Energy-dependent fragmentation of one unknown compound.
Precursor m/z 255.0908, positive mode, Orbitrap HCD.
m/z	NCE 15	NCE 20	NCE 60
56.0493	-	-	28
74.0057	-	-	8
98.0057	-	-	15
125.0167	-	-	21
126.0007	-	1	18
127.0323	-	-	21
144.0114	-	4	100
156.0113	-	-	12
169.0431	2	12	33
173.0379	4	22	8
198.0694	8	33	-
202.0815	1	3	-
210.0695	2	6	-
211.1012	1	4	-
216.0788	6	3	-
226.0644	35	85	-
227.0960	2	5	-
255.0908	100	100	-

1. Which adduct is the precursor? [M+H]+
2. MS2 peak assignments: 226.0644 C9H12N3O2S+, 198.0694 C8H12N3OS+, 169.0431 C7H9N2OS+, 127.0323 C5H7N2S+, 126.0007 C5H4NOS+, 125.0167 C5H5N2S+, 98.0057 C4H4NS+, 56.0493 C3H6N+
3. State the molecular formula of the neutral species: C10H14N4O2S
4. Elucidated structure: s1cc(C(=O)N2CCNC(=O)C2)nc1CCN
